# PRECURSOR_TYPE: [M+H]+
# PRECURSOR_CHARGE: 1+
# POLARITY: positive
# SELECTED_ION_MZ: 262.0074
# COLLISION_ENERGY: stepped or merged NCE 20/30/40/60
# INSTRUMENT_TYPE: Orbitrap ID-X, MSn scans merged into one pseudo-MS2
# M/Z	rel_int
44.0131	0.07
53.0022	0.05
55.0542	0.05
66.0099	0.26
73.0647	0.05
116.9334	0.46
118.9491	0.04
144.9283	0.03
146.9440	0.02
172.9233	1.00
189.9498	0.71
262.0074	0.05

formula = C9H12BrNO3
smiles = CC(C)(CO)NC(=O)c1ccc(Br)o1
